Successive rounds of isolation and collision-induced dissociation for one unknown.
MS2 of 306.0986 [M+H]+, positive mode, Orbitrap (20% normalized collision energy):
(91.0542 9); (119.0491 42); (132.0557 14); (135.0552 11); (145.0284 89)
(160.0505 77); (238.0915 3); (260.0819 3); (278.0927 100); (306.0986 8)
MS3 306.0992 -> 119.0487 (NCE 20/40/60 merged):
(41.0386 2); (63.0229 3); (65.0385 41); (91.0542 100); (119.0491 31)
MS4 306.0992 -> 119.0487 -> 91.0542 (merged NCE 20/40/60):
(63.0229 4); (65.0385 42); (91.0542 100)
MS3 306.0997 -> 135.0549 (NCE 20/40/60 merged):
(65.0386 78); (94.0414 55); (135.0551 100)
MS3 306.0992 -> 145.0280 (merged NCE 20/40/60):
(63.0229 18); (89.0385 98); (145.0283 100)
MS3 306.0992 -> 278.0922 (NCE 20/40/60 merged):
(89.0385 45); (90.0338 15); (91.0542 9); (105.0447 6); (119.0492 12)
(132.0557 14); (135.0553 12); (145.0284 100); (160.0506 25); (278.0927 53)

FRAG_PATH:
C16H12N5O2+ -(C8H5N5O)-> C8H7O+ -(CO)-> C7H7+
C16H12N5O2+ -(C7H7N5)-> C9H5O2+
C16H12N5O2+ -(N2)-> C16H12N3O2+
FORMULA: C16H11N5O2
SMILES: O=C(Nc1cccc(-c2nn[nH]n2)c1)c1cc2ccccc2o1
